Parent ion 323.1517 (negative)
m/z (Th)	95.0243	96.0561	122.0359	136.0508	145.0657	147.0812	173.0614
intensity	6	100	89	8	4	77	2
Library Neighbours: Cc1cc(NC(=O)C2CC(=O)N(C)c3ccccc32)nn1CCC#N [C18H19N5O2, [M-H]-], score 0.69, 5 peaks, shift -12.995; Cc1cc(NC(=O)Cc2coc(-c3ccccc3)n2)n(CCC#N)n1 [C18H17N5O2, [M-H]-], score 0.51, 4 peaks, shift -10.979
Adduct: [M-H]-
Neutral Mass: 324.1586
Formula: C18H20N4O2
Smiles: C(=O)(Nc1cc(C)nn1CCC#N)C1Cc2cc(C)c(C)cc2O1
Instrument: Bruker timsTOF Pro 2
Collision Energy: 40 eV
Ccs: 193.4
